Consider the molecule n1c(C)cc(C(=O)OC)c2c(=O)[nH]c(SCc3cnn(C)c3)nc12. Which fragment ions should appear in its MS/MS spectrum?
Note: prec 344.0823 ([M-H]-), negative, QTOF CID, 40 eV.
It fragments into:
> 162.043 / 111
> 163.021 / 301
> 177.036 / 123
> 186.030 / 999 <C9H4N3O2->
> 190.008 / 127 <C8H4N3OS->
> 220.018 / 156 <C9H6N3O2S->
> 221.026 / 440
> 249.021 / 413
> 256.073 / 54
> 269.068 / 89
> 281.068 / 310
> 344.083 / 54 <C15H14N5O3S->
